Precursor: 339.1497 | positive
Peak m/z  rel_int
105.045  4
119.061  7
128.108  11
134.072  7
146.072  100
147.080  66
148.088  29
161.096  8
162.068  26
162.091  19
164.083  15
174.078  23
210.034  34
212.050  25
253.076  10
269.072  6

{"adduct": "[M+H]+", "candidate_formulas": "C20H19FN2O2 (-1.9 ppm), C15H22N4O3S (+3.4 ppm), C10H20F2N8OS (-7.3 ppm), C19H24ClFO2 (-7.3 ppm), C12H23F5N2OS (-8.0 ppm); 50 CHNOPSFCl formulas within 10 ppm", "formula": "C15H22N4O3S", "precursor_ion": "C15H23N4O3S+", "rdbe": "7", "smiles": "CCC1(C)COCCN1S(=O)(=O)c1cnc2c(c1)c(C)nn2C", "instrument": "Bruker timsTOF Pro 2", "collision_energy": "40 eV", "ccs": "180.1"}
